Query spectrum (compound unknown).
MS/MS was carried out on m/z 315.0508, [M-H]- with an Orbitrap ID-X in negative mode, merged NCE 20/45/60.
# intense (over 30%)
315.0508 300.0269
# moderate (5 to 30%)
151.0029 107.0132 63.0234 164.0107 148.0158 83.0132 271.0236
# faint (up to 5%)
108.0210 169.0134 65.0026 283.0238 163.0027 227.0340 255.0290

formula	C16H12O7
np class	Shikimates and Phenylpropanoids > Flavonoids
groups	phenol, methoxy, benzene ring
smiles	COc1ccc(-c2oc3cc(O)cc(O)c3c(=O)c2O)cc1O
name	Tamarixetin
reported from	Ginkgo biloba, Chromolaena odorata, Tamarix senegalensis, Tamarix nilotica, among others
